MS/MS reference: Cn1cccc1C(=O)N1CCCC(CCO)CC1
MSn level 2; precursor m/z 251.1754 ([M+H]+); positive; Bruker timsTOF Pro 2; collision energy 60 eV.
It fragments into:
HIGH [> 30 %]: [108.0448 [C6H6NO+], 80.0496 [C5H6N+]]
MID [5–30 %]: [79.0541 [C6H7+], 67.0540 [C5H7+], 77.0387 [C6H5+], 81.0703 [C6H9+], 78.0336 [C5H4N+], 70.0647 [C4H8N+], 96.0817 [C6H10N+]]
LOW [≤ 5 %]: [108.0815 [C7H10N+], 91.0545 [C7H7+], 110.0973 [C7H12N+], 82.0660 [C5H8N+], 94.0673 [C6H8N+], 65.0385 [C5H5+], 84.0810 [C5H10N+]]
CCS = 156.2
